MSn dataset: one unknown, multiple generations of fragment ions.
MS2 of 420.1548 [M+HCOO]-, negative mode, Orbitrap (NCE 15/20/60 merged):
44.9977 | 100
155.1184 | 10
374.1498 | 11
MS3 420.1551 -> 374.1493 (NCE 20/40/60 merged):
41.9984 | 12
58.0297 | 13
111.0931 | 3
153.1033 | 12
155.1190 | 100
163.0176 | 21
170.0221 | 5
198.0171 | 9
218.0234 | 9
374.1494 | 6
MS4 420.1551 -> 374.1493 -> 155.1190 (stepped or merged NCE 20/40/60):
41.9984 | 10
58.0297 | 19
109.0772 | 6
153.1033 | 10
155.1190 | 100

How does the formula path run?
C18H22F4N3O4- -(CH2O2)-> C17H20F4N3O2- -(C9H5F4NO)-> C8H15N2O-
FORMULA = C17H21F4N3O2
SMILES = CC(=O)NCC1CCN(C(=O)NCc2ccc(F)cc2C(F)(F)F)CC1
